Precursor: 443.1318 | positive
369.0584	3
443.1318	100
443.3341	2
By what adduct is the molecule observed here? [M+Na]+
Which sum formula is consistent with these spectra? C21H24O9
Assign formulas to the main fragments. 369.0584 C17H14NaO8+
Which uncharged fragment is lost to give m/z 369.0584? C4H10O
SMILES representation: COC(=O)c1cc(OC)cc(OC)c1C(=O)c1coc(CC(C)OC)c(OC)c1=O
MS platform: Orbitrap ID-X
Energy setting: stepped or merged NCE 20/45/60
